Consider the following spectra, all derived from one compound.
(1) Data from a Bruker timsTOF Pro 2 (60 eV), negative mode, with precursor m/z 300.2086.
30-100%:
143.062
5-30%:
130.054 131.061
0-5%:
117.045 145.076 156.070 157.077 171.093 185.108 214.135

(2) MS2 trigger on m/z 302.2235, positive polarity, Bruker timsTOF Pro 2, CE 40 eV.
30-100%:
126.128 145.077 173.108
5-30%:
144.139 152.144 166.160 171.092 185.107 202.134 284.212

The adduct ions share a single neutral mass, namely 301.2159 from 300.2086 as [M-H]-, 301.2162 from 302.2235 as [M+H]+.
formula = C18H27N3O
fragments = from the [M-H]- precursor, 214.135 C13H16N3-; 157.077 C10H9N2-; 143.062 C9H7N2-; 131.061 C8H7N2-; 130.054 C8H6N2-
name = 3-{[3-(1H-1,3-benzodiazol-2-yl)piperidin-1-yl]methyl}pentan-3-ol
smiles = CCC(O)(CC)CN1CCCC(c2nc3ccccc3[nH]2)C1
